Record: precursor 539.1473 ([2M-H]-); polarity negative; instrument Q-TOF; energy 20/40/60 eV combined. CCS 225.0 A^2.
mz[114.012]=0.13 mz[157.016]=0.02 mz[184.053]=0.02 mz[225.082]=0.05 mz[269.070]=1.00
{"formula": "C12H15ClN2O3", "precursor_ion": "C24H29Cl2N4O6-", "fragments": "269.070 C12H14ClN2O3-, 114.012 C5H5ClN-", "smiles": "Cn1cc(Cl)cc1C(=O)NC(C)(C(=O)O)C1CC1"}
